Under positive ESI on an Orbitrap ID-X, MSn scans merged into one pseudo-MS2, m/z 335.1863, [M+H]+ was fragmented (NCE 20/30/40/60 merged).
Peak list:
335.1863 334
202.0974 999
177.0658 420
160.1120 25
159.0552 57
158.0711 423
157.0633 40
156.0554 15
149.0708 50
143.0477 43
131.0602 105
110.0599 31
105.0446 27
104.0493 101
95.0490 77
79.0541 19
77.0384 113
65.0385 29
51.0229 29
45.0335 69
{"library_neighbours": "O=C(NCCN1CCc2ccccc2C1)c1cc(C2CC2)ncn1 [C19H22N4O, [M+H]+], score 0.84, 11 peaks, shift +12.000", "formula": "C20H22N4O", "smiles": "O=C(NCCN1CCc2ccccc2C1)c1cn2ccc(C)cc2n1", "name": "7-METHYL-N-[2-(1,2,3,4-TETRAHYDROISOQUINOLIN-2-YL)ETHYL]IMIDAZO[1,2-A]PYRIDINE-2-CARBOXAMIDE"}
